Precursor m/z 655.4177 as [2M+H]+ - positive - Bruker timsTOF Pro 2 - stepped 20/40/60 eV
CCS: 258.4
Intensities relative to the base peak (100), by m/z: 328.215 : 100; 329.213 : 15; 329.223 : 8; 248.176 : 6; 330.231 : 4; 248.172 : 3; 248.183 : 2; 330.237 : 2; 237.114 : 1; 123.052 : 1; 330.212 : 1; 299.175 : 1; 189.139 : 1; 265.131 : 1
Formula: C18H25N5O
Smiles: CCN1CCN(c2cccc(NC(=O)c3cnn(C)c3C)c2)CC1
